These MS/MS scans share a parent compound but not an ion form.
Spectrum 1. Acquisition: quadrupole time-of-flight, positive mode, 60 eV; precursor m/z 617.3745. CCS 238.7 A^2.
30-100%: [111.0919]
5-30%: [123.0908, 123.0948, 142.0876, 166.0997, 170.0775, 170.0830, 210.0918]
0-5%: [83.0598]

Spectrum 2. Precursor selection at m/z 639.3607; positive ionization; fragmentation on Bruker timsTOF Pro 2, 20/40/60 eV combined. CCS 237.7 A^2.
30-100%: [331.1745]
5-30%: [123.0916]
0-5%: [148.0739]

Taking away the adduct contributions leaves 308.1836 from 617.3745 as [2M+H]+; 308.1857 from 639.3607 as [2M+Na]+.
Which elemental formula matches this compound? C15H24N4O3
Major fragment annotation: from the [2M+Na]+ precursor, 331.1745 C15H24N4NaO3+, 148.0739 C7H11NNaO+, 123.0916 C7H11N2+
Predicted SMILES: CCc1nn(C)cc1CNC(=O)N1CC(C)CC(C(=O)O)C1
